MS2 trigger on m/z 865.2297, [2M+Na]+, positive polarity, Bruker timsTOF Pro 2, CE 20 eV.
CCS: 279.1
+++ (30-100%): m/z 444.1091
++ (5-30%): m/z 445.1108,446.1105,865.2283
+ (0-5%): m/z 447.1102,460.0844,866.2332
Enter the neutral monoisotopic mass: 421.1195
Write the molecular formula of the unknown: C20H23NO7S
Annotated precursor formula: C40H46N2NaO14S2+
